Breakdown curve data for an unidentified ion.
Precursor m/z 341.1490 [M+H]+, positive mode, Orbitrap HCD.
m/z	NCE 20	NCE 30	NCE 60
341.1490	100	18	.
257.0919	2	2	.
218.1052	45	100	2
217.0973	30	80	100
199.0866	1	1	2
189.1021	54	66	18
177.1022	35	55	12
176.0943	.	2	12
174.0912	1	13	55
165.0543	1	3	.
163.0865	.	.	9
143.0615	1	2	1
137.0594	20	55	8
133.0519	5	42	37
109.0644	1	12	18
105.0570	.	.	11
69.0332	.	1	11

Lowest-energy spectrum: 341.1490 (C19H21N2O4+) on top. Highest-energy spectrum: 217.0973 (C12H13N2O2+) on top.
{"fragments": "218.1052 C12H14N2O2+, 217.0973 C12H13N2O2+, 189.1021 C11H13N2O+, 177.1022 C10H13N2O+, 176.0943 C10H12N2O+, 174.0912 C11H12NO+, 137.0594 C8H9O2+, 133.0519 C8H7NO+", "formula": "C19H20N2O4", "smiles": "COc1ccc(OCC(=O)Nc2ccc(N3CCCC3=O)cc2)cc1"}
